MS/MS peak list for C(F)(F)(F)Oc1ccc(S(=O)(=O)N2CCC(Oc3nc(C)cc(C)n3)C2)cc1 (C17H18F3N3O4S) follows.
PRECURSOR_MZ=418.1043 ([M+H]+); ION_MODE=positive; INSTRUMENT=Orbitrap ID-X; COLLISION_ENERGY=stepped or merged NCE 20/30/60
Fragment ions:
    125.0706: 100.0
    294.0406: 44.6
    189.0269: 40.3
    224.9827: 28.4
    418.1039: 15.9
    123.0350: 12.1
    82.0648: 8.7
    113.0394: 7.6
    179.0314: 6.8
    177.0157: 2.5
    68.0492: 2.2
